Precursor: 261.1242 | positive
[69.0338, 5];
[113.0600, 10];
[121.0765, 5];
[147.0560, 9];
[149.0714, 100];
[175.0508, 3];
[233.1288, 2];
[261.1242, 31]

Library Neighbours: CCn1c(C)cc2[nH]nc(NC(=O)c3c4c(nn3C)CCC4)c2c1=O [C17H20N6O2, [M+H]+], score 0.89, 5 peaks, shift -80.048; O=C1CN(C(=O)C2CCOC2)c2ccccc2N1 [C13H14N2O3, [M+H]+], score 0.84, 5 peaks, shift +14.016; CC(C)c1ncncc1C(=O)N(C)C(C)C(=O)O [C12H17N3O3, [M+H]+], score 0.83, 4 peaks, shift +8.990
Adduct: [M+H]+
Formula: C14H16N2O3
Fragments: 175.0508 C9H7N2O2+, 149.0714 C8H9N2O+, 147.0560 C8H7N2O+, 121.0765 C7H9N2+, 113.0600 C6H9O2+, 69.0338 C4H5O+
Smiles: c1ccc2c(c1)N(C(=O)CC1CCOC1)CC(=O)N2
Instrument: Bruker timsTOF Pro 2
Collision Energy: 20 eV
Ccs: 157.2
